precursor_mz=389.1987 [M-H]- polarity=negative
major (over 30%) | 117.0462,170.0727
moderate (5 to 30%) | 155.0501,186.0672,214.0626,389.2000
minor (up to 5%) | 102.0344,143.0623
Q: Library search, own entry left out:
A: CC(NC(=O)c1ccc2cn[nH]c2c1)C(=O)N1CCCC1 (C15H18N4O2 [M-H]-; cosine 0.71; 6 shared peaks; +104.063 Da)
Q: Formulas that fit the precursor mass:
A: C23H26N4O2 (+1.0 ppm), C13H32F2N6OS2 (+3.3 ppm), C18H26F4N4O (+4.4 ppm), C19H22N10 (+7.9 ppm); 76 CHNOPSFCl formulas within 10 ppm
Q: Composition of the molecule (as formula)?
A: C23H26N4O2
Q: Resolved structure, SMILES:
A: CC(NC(=O)c1[nH]nc2ccccc12)C(=O)N1CC(c2ccccc2)C(C)(C)C1
Q: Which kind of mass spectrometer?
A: Bruker timsTOF Pro 2
Q: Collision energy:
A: 40 eV
Q: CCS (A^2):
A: 195.0
